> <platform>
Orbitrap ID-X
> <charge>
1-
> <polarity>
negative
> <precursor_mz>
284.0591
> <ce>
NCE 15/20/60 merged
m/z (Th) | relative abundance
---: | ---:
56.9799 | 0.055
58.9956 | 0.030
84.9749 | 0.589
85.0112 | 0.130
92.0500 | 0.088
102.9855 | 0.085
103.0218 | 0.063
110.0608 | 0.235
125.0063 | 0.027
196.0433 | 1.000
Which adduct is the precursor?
[M-H]-
Enter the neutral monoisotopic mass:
285.0671
Formula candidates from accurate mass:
C15H12ClN3O (-1.8 ppm), C12H15NO5S (-2.5 ppm), C8H11F4N5S (-2.6 ppm); 14 CHNOPSFCl formulas within 5 ppm
From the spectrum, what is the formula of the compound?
C12H15NO5S
Output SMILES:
CC(O)C1C(=O)N2C(C(=O)O)=C(C3CCCO3)SC12
Identify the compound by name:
faropenem
